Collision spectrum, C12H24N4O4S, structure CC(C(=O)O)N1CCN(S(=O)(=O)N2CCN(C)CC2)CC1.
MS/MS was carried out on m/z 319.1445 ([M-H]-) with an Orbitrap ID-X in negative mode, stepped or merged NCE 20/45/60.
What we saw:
+++, over 30% at m/z 319.144 [C12H23N4O4S-].
++, 5 to 30% at m/z 63.962 [O2S-] 64.970 [HO2S-] 91.981 [CH2NO2S-] 139.087 [C7H11N2O-] 141.066 [C6H9N2O2-] 219.044 [C7H11N2O4S-] 275.154 [C11H23N4O2S-].
+, up to 5% at m/z 70.066 [C4H8N-] 79.957 [O3S-] 177.070 [C6H13N2O2S-] 178.065 [C5H12N3O2S-].
